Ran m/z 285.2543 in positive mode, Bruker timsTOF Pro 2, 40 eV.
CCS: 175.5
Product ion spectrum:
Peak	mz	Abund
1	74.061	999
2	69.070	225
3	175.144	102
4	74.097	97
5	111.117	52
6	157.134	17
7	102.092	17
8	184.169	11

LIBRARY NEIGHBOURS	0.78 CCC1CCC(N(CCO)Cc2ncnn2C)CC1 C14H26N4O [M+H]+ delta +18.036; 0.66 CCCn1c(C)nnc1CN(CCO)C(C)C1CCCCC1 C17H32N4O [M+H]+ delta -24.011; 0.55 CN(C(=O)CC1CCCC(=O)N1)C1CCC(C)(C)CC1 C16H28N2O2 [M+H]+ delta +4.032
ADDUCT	[M+H]+
FORMULA	C16H32N2O2
FRAGMENTS	175.144 C8H19N2O2+, 111.117 C8H15+, 74.097 C4H12N+, 74.061 C3H8NO+, 69.070 C5H9+
GROUPS	amide, alcohol, tertiary amine
SMILES	CC(C)CNC(=O)CN(CCO)C(C)C1CCCCC1
